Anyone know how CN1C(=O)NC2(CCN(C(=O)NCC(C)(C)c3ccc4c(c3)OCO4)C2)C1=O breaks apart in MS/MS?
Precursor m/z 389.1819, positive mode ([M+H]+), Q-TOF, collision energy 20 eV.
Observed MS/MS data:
{"ms2": [[170.093, 1000, "C7H12N3O2+"], [177.092, 100, "C11H13O2+"], [196.072, 94, "C8H10N3O3+"], [213.099, 146, "C8H13N4O3+"], [220.098, 33, "C12H14NO3+"], [267.146, 48, "C12H19N4O3+"], [389.183, 328, "C19H25N4O5+"]]}
